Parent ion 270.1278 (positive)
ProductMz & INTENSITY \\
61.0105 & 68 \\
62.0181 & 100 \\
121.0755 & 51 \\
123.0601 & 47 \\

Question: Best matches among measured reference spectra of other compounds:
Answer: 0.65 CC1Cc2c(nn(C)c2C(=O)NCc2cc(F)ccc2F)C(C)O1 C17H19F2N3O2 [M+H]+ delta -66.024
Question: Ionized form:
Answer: [M]+
Question: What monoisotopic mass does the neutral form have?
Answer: 270.1281
Question: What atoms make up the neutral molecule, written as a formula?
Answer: C15H15FN4
Question: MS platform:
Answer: Orbitrap ID-X
Question: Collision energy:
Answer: 60% (normalized)
